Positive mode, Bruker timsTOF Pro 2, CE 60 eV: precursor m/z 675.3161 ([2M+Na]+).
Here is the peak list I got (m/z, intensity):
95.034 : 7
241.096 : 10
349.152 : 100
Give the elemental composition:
C19H22N2O3
Assigned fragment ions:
349.152 C19H22N2NaO3+; 241.096 C12H14N2NaO2+
Unsaturation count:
10
Resolved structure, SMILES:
Cc1ccccc1CN(C)C(=O)CNC(=O)COc1ccccc1
